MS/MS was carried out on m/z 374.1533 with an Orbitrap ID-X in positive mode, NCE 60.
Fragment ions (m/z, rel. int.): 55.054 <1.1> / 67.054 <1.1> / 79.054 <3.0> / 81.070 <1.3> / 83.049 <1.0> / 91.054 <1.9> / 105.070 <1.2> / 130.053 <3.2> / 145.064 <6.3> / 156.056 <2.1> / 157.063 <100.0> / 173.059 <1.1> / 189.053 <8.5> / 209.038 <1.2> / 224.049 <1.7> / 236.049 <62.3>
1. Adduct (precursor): [M+H]+
2. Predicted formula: C19H23N3O3S
3. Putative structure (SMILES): CS(=O)(=O)c1ccc2ncnc(N3CC4(CCOCC4)C3C3CC3)c2c1
4. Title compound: 4-{1-cyclopropyl-7-oxa-2-azaspiro[3.5]nonan-2-yl}-6-methanesulfonylquinazoline
